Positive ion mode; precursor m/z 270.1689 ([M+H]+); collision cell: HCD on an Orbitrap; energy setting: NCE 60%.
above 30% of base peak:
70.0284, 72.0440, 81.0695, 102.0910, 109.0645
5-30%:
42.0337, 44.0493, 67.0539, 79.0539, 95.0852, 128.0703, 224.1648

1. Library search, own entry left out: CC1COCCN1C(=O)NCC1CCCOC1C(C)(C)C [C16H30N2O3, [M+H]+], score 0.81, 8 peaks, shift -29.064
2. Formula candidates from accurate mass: C8H24N5O3P (-0.2 ppm), C15H24FNS (+1.0 ppm), C7H20FN7O3 (+1.7 ppm), C12H25F2NOS (-3.2 ppm), C14H23NO4 (-4.0 ppm); 6 CHNOPSFCl formulas within 5 ppm
3. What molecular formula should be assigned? C14H23NO4
4. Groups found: carboxylic acid; amide; morpholine
5. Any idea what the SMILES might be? C1CCCC1(CC(=O)O)CC(=O)N1CCOCC1C
